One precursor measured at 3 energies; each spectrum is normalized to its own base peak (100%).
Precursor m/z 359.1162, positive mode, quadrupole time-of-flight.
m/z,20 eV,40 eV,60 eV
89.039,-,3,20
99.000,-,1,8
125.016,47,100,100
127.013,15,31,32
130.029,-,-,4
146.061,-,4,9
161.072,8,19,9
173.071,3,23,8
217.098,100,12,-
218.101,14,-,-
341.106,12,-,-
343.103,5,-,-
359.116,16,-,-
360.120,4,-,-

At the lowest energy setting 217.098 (C12H13N2O2+) is the base peak; at the highest, 125.016 (C7H6Cl+) is.
Adduct: [M+H]+
Formula: C19H19ClN2O3
Smiles: Cc1nn(CC(O)COCc2ccccc2Cl)c(=O)c2ccccc12
